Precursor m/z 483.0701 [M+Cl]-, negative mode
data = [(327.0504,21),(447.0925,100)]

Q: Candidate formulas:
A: C21H20O11 (+0.3 ppm), C10H24F3N4O8PS (+0.5 ppm), C16H25N4O5PS2 (+0.7 ppm), C22H19ClF2N2O4 (+1.2 ppm), C14H25FN2O9S2 (+4.8 ppm); 174 CHNOPSFCl formulas within 5 ppm
Q: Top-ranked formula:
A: C21H20O11
Q: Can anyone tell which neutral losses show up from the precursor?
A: ClH (hydrogen chloride) to 447.0925
Q: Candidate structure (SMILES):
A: O=c1cc(-c2ccc(O)c(O)c2)oc2c(C3OC(CO)C(O)C(O)C3O)c(O)cc(O)c12
Q: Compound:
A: Orientin
Q: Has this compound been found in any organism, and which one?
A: Passiflora incarnata, Vitex polygama and others
Q: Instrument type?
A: Orbitrap ID-X
Q: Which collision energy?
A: 20% (normalized)
